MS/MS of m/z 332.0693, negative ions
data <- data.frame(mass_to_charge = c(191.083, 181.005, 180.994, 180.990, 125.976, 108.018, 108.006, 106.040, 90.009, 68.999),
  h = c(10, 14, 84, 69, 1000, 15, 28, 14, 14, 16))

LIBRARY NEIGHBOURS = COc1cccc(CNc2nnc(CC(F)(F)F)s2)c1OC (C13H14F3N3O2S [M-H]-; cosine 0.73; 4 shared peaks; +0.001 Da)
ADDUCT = [M-H]-
CANDIDATE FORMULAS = C9H18Cl2FN5O3 (-1.5 ppm), C13H14F3N3O2S (+2.1 ppm), C11H17ClN5O3P (+2.5 ppm), C12H16ClF4NO3 (+3.3 ppm), C11H13F6N3S (+9.4 ppm); 79 CHNOPSFCl formulas within 10 ppm
FORMULA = C13H14F3N3O2S
RDBE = 7
SMILES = COc1ccc(OC)c(CNc2nnc(CC(F)(F)F)s2)c1
INSTRUMENT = Bruker timsTOF Pro 2
COLLISION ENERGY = 40 eV
CCS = 173.8
